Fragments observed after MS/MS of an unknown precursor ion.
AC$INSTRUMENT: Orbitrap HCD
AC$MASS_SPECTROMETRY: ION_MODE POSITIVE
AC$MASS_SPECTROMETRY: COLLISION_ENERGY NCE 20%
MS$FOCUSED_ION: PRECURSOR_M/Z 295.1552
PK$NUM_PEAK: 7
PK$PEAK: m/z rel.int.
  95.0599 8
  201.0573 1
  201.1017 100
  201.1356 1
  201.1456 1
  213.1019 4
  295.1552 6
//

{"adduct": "[M+H]+", "precursor_ion": "C17H19N4O+", "fragments": "213.1019 C13H13N2O+; 201.1017 C12H13N2O+; 95.0599 C5H7N2+", "formula": "C17H18N4O", "rdbe": "11", "class": "Indoles and derivatives / N-alkylindoles", "groups": "lactam; benzene ring; indole; imidazole", "smiles": "Cc1[nH]cnc1CN1CCc2c(c3ccccc3n2C)C1=O", "name": "alosetron"}
